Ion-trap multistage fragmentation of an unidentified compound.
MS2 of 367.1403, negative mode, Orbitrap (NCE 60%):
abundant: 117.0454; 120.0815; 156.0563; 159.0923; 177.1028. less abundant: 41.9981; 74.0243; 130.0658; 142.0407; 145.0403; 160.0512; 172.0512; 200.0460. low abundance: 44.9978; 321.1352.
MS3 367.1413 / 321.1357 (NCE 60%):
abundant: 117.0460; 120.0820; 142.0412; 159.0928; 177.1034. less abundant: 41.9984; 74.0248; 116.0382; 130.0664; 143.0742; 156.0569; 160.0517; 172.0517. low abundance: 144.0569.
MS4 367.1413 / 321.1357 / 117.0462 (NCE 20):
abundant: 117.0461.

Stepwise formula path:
C19H19N4O4-, minus CH2O2 gives C18H17N4O2-, minus C11H12N2O2 gives C7H5N2-
Q: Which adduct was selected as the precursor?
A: [M+HCOO]-
Q: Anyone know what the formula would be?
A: C18H18N4O2
Q: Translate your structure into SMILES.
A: Cc1cccc(C)c1NC(=O)CNC(=O)c1ccc2[nH]ncc2c1
